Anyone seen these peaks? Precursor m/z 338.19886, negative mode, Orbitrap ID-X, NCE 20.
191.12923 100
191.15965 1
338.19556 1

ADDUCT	[M-H]-
NEUTRAL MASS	339.2059
FORMULA	C19H25N5O
SMILES	Cc1cc(NC2CCN(C(=O)Nc3ccc(C)c(C)c3)CC2)ncn1
